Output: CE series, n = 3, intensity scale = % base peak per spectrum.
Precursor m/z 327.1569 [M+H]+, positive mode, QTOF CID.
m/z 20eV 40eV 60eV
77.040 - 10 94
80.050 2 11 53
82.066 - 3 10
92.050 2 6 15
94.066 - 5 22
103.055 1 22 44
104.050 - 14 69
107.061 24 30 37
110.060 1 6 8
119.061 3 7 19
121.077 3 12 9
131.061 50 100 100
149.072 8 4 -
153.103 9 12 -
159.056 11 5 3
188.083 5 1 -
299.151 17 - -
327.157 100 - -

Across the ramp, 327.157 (C16H19N6O2+) is the base peak at the low end and 131.061 (C8H7N2+) at the high end.
Question: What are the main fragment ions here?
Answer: 159.056 C9H7N2O+, 131.061 C8H7N2+, 119.061 C7H7N2+, 107.061 C6H7N2+, 104.050 C7H6N+, 94.066 C6H8N+, 92.050 C6H6N+, 82.066 C5H8N+
Question: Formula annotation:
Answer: C16H18N6O2
Question: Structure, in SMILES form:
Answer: COC1CN(C(=O)Cn2cc3ccccc3n2)CC1c1c[nH]nn1
